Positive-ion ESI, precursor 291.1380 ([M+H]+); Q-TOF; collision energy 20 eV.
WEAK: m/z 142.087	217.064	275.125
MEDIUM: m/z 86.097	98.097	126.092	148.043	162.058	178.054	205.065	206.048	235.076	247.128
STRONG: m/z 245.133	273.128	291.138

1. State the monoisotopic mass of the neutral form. 290.1300
2. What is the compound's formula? C12H22N2O4S
3. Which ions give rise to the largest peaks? 273.128 C12H21N2O3S+; 245.133 C11H21N2O2S+; 235.076 C8H15N2O4S+; 206.048 C7H12NO4S+; 205.065 C7H13N2O3S+; 178.054 C6H12NO3S+; 148.043 C5H10NO2S+; 126.092 C7H12NO+
4. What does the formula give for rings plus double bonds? 3
5. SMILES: S(=O)(=O)(N1CCC(C(=O)O)C(C)C1)N1CCCC1C
